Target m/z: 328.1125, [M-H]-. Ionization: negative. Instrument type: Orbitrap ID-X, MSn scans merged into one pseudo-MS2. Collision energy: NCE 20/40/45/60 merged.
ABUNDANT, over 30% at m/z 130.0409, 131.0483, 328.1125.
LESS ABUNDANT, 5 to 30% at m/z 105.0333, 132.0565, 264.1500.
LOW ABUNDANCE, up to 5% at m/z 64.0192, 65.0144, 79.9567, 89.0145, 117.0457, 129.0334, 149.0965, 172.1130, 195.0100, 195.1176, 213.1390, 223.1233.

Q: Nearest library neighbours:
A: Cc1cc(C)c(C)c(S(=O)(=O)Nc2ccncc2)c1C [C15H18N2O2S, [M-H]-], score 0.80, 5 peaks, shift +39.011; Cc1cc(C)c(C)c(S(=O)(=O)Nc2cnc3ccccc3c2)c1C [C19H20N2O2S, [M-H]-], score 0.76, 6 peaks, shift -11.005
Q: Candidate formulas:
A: C17H19N3O2S (-0.1 ppm), C16H21ClFNO3 (+1.1 ppm), C14H23ClF3NS (+1.8 ppm), C25H15N (-2.0 ppm); 25 CHNOPSFCl formulas within 5 ppm
Q: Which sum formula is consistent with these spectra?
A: C17H19N3O2S
Q: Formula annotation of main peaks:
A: 195.0100 C7H5N3O2S-, 132.0565 C7H6N3-, 131.0483 C7H5N3-, 130.0409 C7H4N3-
Q: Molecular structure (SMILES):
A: Cc1cc(C)c(C)c(S(=O)(=O)Nc2ccn3nccc3c2)c1C
